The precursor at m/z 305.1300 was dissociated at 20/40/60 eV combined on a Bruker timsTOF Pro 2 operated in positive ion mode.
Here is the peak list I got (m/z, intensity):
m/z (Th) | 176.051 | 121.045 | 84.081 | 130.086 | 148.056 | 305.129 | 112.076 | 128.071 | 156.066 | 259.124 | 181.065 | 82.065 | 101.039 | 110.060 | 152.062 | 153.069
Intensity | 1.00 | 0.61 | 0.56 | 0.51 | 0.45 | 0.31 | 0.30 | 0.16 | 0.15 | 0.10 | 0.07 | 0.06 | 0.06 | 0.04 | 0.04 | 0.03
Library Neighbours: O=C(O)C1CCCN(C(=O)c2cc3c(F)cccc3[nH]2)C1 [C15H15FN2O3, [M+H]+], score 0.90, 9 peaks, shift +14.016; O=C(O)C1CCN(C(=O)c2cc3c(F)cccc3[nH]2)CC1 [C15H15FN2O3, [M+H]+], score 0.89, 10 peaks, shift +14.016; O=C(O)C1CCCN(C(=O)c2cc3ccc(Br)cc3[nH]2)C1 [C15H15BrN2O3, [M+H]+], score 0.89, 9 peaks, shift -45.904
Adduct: [M+H]+
Candidate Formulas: C18H21ClO2 (-0.9 ppm), C9H23ClFN4O2P (-1.3 ppm), C16H17FN2O3 (+1.3 ppm), C14H19F3N2S (+2.0 ppm); 44 CHNOPSFCl formulas within 10 ppm
Formula: C16H17FN2O3
Fragments: 259.124 C15H16FN2O+, 176.051 C10H7FNO+, 156.066 C7H10NO3+, 148.056 C9H7FN+, 130.086 C6H12NO2+, 128.071 C6H10NO2+, 112.076 C6H10NO+, 84.081 C5H10N+
Smiles: Cc1ccc(F)c2[nH]c(C(=O)N3CCC(C)(C(=O)O)C3)cc12
